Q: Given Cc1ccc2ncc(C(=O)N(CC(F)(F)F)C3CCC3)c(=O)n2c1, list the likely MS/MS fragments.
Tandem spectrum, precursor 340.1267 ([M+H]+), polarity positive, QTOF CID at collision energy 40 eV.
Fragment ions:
**over 30%** 92.050 [C6H6N+]; 119.061 [C7H7N2+]; 161.071 [C9H9N2O+]; 189.066 [C10H9N2O2+]
**5 to 30%** 133.076 [C8H9N2+]; 135.044; 187.050 [C10H7N2O2+]
**up to 5%** 177.048; 203.106
Ion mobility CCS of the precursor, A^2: 176.5
